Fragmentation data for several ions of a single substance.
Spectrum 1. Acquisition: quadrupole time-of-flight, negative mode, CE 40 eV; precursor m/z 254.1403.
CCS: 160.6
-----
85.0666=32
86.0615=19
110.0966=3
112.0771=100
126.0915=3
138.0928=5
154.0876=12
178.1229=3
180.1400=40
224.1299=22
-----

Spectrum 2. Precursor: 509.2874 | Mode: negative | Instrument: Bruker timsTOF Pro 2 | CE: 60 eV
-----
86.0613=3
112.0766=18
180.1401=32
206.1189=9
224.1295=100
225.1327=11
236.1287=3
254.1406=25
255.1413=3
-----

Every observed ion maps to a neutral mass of 255.1476 from 254.1403 as [M-H]-; 255.1473 from 509.2874 as [2M-H]-.
- Determine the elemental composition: C13H21NO4
- Key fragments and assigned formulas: from the [2M-H]- precursor, 254.1406 C13H20NO4-; 224.1295 C12H18NO3-; 206.1189 C12H16NO2-; 180.1401 C11H18NO-; 112.0766 C6H10NO-
- In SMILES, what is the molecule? CC(C)(CO)C(=O)NC1CC2CC(C(=O)O)CC21
